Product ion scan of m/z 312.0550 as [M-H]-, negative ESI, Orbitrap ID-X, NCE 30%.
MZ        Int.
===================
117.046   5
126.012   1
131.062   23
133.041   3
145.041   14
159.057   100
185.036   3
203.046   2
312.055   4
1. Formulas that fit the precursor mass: C9H17ClF4NO2P (+0.4 ppm), C9H12ClN9S (-0.7 ppm), C13H15NO6S (+0.9 ppm), C16H12ClN3O2 (+1.5 ppm); 30 CHNOPSFCl formulas within 5 ppm
2. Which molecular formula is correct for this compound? C16H12ClN3O2
3. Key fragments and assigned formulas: 185.036 C10H5N2O2-, 159.057 C9H7N2O-, 145.041 C8H5N2O-, 131.062 C8H7N2-, 117.046 C7H5N2-
4. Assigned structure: O=C(Cn1c(=O)cnc2ccccc21)Nc1ccc(Cl)cc1
5. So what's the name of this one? N-(4-chlorophenyl)-2-(2-oxo-1(2H)-quinoxalinyl)acetamide
